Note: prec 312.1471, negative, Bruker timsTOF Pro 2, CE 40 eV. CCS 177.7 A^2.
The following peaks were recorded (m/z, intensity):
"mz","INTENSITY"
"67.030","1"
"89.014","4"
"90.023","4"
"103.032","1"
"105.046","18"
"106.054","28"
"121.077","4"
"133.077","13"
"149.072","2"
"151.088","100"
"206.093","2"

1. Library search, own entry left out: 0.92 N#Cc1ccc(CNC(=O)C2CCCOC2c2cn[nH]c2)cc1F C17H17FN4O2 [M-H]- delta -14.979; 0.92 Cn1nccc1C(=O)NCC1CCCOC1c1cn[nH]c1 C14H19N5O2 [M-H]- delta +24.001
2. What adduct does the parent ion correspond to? [M-H]-
3. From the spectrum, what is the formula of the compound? C16H19N5O2
4. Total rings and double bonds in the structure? 10
5. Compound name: 5-cyano-1-methyl-N-{[(2R,3S)-2-(1H-pyrazol-4-yl)oxan-3-yl]methyl}-1H-pyrrole-2-carboxamide
6. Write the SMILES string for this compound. Cn1c(C#N)ccc1C(=O)NCC1CCCOC1c1cn[nH]c1
